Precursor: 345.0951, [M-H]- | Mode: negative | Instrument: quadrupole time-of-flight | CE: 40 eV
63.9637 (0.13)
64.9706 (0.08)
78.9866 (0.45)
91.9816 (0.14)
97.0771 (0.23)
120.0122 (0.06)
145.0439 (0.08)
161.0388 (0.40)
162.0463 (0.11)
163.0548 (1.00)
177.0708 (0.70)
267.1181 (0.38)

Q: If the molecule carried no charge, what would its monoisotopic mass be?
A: 346.1021
Q: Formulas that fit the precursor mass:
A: C14H22N2O4S2 (+0.8 ppm), C16H17F3O5 (-1.2 ppm), C11H21ClF2N4O2S (-5.2 ppm), C15H23O5PS (+5.8 ppm); 93 CHNOPSFCl formulas within 10 ppm
Q: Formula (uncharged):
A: C14H22N2O4S2
Q: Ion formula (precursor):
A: C14H21N2O4S2-
Q: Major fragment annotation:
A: 267.1181 C13H19N2O2S-, 163.0548 C5H11N2O2S-, 161.0388 C5H9N2O2S-, 97.0771 C5H9N2-, 78.9866 CH3O2S-
Q: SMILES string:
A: Cc1ccccc1CS(=O)(=O)NC1CCCN(S(C)(=O)=O)C1
